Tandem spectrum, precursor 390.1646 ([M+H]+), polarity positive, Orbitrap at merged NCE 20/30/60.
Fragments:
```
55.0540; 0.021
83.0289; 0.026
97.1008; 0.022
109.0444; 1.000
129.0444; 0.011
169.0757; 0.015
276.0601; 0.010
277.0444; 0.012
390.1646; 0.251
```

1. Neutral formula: C20H24FN3O2S
2. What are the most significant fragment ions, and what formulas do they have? 109.0444 C7H6F+
3. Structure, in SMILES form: O=C(Cc1cc(=O)nc(SCc2ccc(F)cc2)[nH]1)NCC1CCCCC1
